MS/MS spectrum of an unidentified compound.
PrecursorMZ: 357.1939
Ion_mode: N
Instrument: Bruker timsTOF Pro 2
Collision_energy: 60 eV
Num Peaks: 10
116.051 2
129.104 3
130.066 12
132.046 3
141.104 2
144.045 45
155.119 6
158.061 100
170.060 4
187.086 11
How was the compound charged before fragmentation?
[M-H]-
Determine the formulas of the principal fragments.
187.086 C11H11N2O-; 158.061 C10H8NO-; 155.119 C8H15N2O-; 144.045 C9H6NO-; 130.066 C9H8N-
Assignment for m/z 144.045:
C9H6NO-
Give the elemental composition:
C19H26N4O3
Tentative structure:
CC(C)CC(NC(=O)CN)C(=O)N1CCC2(C1)C(=O)Nc1ccccc12
